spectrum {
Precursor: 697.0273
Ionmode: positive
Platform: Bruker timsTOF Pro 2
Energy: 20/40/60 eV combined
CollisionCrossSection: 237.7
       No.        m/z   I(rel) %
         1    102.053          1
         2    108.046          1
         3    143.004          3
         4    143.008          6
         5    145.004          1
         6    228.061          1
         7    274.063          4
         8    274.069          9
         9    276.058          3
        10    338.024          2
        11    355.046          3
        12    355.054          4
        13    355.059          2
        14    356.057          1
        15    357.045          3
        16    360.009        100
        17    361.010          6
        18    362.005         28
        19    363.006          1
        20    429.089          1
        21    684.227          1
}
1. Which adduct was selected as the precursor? [2M+Na]+
2. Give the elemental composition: C12H13ClFNO5S
3. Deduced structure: O=C(O)C1COCCN1S(=O)(=O)Cc1c(F)cccc1Cl
